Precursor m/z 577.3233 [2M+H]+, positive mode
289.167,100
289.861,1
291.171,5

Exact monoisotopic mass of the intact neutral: 288.1586. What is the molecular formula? C15H20N4O2. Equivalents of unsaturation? 8. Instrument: Bruker timsTOF Pro 2. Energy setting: 20 eV. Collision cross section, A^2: 260.5.
